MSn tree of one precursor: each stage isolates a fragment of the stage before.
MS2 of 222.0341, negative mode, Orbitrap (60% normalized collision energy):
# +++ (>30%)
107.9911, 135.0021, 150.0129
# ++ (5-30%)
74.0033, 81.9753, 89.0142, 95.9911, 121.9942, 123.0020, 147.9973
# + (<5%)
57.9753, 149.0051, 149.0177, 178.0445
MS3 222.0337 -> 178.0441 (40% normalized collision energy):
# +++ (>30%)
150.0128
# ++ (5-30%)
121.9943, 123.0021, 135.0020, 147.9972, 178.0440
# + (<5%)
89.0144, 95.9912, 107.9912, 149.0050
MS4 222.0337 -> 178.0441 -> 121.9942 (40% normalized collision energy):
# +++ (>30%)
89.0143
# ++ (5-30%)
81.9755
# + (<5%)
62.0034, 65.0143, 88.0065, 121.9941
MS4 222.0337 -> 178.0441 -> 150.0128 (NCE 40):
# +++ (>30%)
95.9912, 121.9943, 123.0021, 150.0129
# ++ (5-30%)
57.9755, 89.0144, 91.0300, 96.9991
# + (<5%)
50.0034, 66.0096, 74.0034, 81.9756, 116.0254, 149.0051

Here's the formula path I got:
C9H8N3O2S- -(CO2)-> C8H8N3S- -(C2H4)-> C6H4N3S-
Adduct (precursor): [M-H]-. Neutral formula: C9H9N3O2S. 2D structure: n1cnc(NC(C)C(=O)O)c2ccsc12.
